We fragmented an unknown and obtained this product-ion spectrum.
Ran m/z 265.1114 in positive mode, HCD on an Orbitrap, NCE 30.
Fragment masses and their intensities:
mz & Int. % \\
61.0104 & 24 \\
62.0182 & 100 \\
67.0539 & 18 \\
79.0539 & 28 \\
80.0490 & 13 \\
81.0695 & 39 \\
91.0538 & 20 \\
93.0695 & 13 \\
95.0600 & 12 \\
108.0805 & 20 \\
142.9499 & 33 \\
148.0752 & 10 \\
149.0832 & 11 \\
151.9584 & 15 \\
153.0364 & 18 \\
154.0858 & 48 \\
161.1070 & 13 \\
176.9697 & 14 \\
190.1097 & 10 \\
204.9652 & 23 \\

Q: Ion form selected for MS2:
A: [M+H]+
Q: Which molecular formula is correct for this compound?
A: C12H16N4OS
Q: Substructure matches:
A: thioether
Q: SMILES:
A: CSCc1cn(Cc2noc3c2CCCC3)nn1
Q: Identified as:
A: 3-({4-[(methylsulfanyl)methyl]-1H-1,2,3-triazol-1-yl}methyl)-4,5,6,7-tetrahydro-1,2-benzoxazole
